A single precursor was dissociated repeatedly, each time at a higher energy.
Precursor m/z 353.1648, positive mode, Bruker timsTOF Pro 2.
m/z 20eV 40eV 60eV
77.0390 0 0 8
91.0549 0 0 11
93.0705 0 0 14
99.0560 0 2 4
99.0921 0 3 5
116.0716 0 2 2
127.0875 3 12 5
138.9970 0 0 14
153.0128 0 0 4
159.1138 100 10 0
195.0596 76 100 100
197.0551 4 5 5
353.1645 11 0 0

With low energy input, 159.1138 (C7H15N2O2+) is the prominent product ion; with high energy input, 195.0596 (C9H11N2OS+) is.
Ionization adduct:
[M+H]+
Dominant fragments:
195.0596 C9H11N2OS+; 159.1138 C7H15N2O2+; 138.9970 C5H3N2OS+; 127.0875 C6H11N2O+
Write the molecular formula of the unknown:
C16H24N4O3S
What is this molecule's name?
methyl 4-({4H,5H,6H,7H,8H-cyclohepta[d][1,3]thiazol-2-yl}carbamoyl)-1,4-diazepane-1-carboxylate
Assigned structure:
c1(NC(=O)N2CCCN(C(=O)OC)CC2)nc2c(s1)CCCCC2
